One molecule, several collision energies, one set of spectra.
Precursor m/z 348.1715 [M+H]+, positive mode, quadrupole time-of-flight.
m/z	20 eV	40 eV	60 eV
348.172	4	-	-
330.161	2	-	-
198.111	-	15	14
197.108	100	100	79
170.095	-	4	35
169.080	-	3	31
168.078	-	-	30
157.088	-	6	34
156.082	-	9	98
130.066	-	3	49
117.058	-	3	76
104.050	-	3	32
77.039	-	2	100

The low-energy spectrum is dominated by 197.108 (C13H13N2+), the high-energy spectrum by 77.039 (C6H5+).
Question: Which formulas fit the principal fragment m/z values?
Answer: 197.108 C13H13N2+; 130.066 C9H8N+; 117.058 C8H7N+; 104.050 C7H6N+; 77.039 C6H5+
Question: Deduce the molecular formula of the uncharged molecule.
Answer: C21H21N3O2
Question: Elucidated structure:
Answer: CC(=O)Nc1ccccc1OCc1nn(-c2ccccc2)c2c1CCC2
